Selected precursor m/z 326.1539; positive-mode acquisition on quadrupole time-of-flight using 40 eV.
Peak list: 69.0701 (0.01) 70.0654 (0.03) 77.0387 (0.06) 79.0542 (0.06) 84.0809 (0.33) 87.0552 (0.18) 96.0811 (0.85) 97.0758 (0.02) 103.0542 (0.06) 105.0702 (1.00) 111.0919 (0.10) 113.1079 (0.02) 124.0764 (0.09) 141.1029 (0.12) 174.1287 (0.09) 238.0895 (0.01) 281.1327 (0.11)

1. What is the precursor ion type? [M+H]+
2. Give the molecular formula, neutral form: C15H23N3O3S
3. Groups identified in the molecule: amide; tertiary amine; sulfonamide; benzene ring; piperidine
4. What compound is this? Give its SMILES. NC(=O)CN1CCC(NS(=O)(=O)CCc2ccccc2)CC1
5. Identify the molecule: 2-[4-(2-phenylethanesulfonamido)piperidin-1-yl]acetamide
